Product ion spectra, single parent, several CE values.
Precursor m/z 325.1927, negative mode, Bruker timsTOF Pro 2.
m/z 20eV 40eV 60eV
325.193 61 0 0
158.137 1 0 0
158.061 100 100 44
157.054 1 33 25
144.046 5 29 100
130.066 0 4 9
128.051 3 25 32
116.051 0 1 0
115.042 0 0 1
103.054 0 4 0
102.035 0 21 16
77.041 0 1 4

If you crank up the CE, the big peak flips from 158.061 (C10H8NO-) to 144.046 (C9H6NO-).
Q: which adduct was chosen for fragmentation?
[M-H]-
Exercise: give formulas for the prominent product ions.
158.061 C10H8NO-, 157.054 C10H7NO-, 144.046 C9H6NO-, 128.051 C9H6N-
Formula:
C20H26N2O2
Structure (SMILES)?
O=C(Cn1ccc(=O)c2ccccc21)NCCCC1CCCCC1
